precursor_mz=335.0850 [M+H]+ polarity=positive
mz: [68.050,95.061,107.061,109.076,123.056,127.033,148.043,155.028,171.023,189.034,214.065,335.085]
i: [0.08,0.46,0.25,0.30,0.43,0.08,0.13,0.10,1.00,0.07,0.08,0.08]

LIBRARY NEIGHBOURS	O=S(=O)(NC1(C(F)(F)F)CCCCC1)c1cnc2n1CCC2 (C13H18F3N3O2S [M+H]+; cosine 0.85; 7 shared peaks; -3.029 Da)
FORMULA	C11H18N4O4S2
NAME	N-[2-(1,1-dioxo-1lambda6,2-thiazolidin-2-yl)ethyl]-5H,6H,7H-pyrrolo[1,2-a]imidazole-3-sulfonamide
SMILES	c12ncc(S(=O)(=O)NCCN3CCCS3(=O)=O)n1CCC2
INSTRUMENT	Bruker timsTOF Pro 2
COLLISION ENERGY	40 eV
